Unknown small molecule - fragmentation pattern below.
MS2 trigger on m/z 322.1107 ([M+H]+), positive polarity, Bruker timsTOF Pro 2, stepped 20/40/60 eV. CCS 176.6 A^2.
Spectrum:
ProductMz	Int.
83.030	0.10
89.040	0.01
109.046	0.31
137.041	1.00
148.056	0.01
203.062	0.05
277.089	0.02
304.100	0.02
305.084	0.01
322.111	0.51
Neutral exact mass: 321.1026
Which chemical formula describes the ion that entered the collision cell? C17H13FN5O+
What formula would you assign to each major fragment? 203.062 C11H8FN2O+; 137.041 C8H6FO+; 109.046 C7H6F+
Fragment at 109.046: C7H6F+
What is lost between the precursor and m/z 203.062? C6H5N3
Substructure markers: 109.046 = fluorobenzyl
Which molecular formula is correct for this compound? C17H12FN5O
Unsaturation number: 14
Detected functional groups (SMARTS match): amide; nitrile; benzene ring; pyridine; pyrazole; aryl fluoride
Suggested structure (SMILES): Cc1ccc(C(=O)Nc2cnn(-c3ncccc3C#N)c2)c(F)c1
